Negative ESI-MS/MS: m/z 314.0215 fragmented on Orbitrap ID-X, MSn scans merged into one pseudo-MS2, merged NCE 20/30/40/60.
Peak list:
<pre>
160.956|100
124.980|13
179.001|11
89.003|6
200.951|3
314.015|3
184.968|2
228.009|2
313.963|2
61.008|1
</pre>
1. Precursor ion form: [M-H]-
2. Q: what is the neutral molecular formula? C11H11Cl2N5O2
3. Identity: 2-(2,4-dichlorophenoxy)-N-(2-ethyl-2H-tetrazol-5-yl)acetamide
4. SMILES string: CCn1nnc(NC(=O)COc2ccc(Cl)cc2Cl)n1
